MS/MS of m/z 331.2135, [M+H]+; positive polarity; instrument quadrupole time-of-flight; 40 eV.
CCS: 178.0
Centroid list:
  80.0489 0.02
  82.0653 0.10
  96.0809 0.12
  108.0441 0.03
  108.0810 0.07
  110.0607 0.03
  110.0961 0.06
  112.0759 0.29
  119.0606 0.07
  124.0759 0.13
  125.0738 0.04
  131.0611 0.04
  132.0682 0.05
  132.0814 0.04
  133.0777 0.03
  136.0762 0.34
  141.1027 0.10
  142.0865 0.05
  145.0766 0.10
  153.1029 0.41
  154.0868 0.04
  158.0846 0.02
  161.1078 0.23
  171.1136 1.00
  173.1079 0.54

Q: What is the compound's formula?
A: C18H26N4O2
Q: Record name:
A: 2-{3-hydroxy-1-[(1-propyl-1H-1,3-benzodiazol-2-yl)methyl]piperidin-3-yl}acetamide
Q: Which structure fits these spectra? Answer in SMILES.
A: C(CC)n1c(CN2CCCC(O)(CC(N)=O)C2)nc2ccccc21
